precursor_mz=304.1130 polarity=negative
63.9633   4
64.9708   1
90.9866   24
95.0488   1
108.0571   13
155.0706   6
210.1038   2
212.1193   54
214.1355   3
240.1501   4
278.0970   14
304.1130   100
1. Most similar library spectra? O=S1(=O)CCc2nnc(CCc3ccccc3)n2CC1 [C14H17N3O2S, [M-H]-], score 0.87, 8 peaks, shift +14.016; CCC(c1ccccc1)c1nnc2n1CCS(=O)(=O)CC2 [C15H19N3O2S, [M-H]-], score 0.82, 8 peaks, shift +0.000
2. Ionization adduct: [M-H]-
3. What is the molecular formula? C15H19N3O2S
4. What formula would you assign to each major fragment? 278.0970 C13H16N3O2S-; 212.1193 C13H14N3-; 108.0571 C5H6N3-; 90.9866 C2H3O2S-; 63.9633 O2S-
5. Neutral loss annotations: C2H2 (acetylene) to 278.0970
6. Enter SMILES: O=S1(=O)CCc2nnc(CCCc3ccccc3)n2CC1
7. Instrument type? Bruker timsTOF Pro 2
8. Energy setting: stepped 20/40/60 eV
9. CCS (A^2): 174.8
